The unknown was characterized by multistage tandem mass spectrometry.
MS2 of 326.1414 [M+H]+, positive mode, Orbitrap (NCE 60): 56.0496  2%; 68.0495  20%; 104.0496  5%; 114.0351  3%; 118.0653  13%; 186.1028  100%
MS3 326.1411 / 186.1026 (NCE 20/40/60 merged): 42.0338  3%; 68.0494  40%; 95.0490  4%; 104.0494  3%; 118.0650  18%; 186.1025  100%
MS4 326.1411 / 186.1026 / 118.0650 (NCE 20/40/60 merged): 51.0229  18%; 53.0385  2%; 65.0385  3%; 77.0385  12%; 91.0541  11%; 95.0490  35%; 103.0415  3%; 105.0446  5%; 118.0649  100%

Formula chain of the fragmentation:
C17H17FN5O+, minus C6H5FN2O gives C11H12N3+
{"formula": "C17H16FN5O", "smiles": "Cn1c(CCNC(=O)c2ccc(F)cn2)nnc1-c1ccccc1"}
